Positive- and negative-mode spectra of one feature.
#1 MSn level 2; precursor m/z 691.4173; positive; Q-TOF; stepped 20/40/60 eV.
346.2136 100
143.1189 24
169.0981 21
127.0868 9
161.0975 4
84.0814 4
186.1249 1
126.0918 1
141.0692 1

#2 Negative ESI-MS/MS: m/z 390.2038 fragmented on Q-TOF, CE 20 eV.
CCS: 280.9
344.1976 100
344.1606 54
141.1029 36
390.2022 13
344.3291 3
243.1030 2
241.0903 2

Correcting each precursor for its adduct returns 345.2050 from 691.4173 as [2M+H]+; 345.2056 from 390.2038 as [M+HCOO]-.
{"formula": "C19H27N3O3", "fragments": "from the [M+HCOO]- precursor, 344.1976 C19H26N3O3-, 141.1029 C7H13N2O-", "smiles": "COc1cccc(C2CC(NC(=O)N3CCC(NC(C)=O)CC3)C2)c1", "name": "4-acetamido-N-[(1r,3r)-3-(3-methoxyphenyl)cyclobutyl]piperidine-1-carboxamide"}
